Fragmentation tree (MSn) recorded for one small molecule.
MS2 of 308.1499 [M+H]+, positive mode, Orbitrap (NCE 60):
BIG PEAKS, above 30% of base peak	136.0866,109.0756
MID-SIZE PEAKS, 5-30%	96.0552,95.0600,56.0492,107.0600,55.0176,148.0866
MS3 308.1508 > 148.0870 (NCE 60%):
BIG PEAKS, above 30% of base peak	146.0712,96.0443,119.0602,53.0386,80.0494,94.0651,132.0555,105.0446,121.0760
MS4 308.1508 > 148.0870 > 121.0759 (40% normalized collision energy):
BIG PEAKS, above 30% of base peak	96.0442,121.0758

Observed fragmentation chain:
C17H18N5O+ -(C9H8N2O)-> C8H10N3+ -(CHN)-> C7H9N2+
Based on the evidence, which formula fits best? C17H17N5O
Any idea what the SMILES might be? C1C(c2nc(-c3ccccc3)no2)CN1c1nc(C)cnc1C
